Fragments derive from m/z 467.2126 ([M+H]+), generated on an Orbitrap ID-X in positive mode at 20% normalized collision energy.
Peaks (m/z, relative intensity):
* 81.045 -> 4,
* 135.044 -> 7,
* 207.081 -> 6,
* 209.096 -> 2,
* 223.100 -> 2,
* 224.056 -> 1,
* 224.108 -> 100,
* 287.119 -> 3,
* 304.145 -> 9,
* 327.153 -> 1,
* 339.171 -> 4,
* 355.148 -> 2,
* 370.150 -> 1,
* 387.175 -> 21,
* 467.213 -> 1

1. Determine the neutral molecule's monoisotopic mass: 466.2039
2. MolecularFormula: C25H30N4O3S
3. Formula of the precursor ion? C25H31N4O3S+
4. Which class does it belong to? Organic acids and derivatives > Carboxylic acids and derivatives > Amino acids, peptides, and analogues
5. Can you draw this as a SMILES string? COC(=O)C(CCSC)NC(=O)c1ccc(CNCc2cnc[nH]2)cc1-c1ccccc1C
